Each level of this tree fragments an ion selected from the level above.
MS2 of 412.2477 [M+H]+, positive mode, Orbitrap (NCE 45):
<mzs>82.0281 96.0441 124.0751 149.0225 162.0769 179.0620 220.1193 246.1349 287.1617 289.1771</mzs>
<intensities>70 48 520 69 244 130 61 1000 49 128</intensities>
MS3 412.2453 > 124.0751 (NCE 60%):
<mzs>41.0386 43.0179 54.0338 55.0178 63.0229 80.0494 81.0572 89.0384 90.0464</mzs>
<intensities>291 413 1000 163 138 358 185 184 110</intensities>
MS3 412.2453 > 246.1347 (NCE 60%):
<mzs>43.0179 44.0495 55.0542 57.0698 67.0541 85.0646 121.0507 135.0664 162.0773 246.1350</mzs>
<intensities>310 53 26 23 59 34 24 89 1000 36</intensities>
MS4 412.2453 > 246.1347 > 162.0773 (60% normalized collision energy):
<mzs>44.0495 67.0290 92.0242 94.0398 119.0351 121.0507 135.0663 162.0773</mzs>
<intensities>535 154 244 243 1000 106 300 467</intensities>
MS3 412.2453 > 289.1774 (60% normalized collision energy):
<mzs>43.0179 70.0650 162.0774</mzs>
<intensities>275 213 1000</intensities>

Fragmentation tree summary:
C21H30N7O2+ -(C14H20N6O)-> C7H10NO+
C21H30N7O2+ -(C9H14N2O)-> C12H16N5O+ -(C5H8O)-> C7H8N5+
C21H30N7O2+ -(C7H9NO)-> C14H21N6O+
Molecular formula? C21H29N7O2. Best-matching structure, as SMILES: n1cn(CC2CCCO2)c2ncnc(N3CCN(Cc4ncoc4C(C)C)CC3)c12.
